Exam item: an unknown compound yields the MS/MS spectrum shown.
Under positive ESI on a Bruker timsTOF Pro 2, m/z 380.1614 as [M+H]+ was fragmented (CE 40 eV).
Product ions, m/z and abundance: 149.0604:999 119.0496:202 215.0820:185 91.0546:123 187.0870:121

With [M+H]+ as the ion type, we get M = 380.1614 - 1.0073 = 379.1541.
92 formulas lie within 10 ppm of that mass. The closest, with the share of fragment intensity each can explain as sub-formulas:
C18H22FN3O5 -0.6 ppm, 100%
C14H21N9O2S +0.6 ppm, 100%
C19H26NO5P -1.9 ppm, 100%
C21H21N3O4 +2.4 ppm, 100%
Parsimony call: C21H21N3O4 (+2.4 ppm, RDBE 13) beats C18H22FN3O5, which covers the fragments equally but needs more heteroatom kinds.
Observed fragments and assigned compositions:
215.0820 C12H11N2O2+, loss of C9H11NO2
187.0870 C11H11N2O+, loss of C10H11NO3
149.0604 C9H9O2+, loss of C12H13N3O2
119.0496 C8H7O+, loss of C13H15N3O3
91.0546 C7H7+, loss of C14H15N3O4; benzyl/tropylium
Substructure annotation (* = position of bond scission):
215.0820 *C(=O)CCCc1nc2ccccc2c(=O)[nH]1
187.0870 *CCCc1nc2ccccc2c(=O)[nH]1
149.0604 *C(C)c1ccc2c(c1)OCO2
These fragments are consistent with N-[1-(1,3-dioxaindan-5-yl)ethyl]-4-(4-oxo-3,4-dihydroquinazolin-2-yl)butanamide, C21H21N3O4 (C(CC(=O)NC(C)c1ccc2c(c1)OCO2)Cc1nc2ccccc2c(=O)[nH]1).
